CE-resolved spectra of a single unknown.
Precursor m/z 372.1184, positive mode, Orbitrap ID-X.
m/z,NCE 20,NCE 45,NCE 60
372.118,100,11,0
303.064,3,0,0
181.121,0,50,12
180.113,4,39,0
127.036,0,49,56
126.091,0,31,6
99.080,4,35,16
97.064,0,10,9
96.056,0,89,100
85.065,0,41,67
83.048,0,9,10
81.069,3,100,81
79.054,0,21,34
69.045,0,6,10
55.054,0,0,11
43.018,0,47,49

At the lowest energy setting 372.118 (C16H20F2N3O3S+) is the base peak; at the highest, 96.056 (C4H6N3+) is.
- Which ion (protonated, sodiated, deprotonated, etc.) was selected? [M+H]+
- Major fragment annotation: 181.121 C9H15N3O+, 180.113 C9H14N3O+, 127.036 C7H5F2+, 99.080 C6H11O+, 96.056 C4H6N3+, 85.065 C5H9O+, 83.048 C3H5N3+, 81.069 C6H9+
- Give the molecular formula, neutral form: C16H19F2N3O3S
- What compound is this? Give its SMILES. O=S(=O)(Cc1cc(F)ccc1F)Nc1cnn(CC2CCCCO2)c1
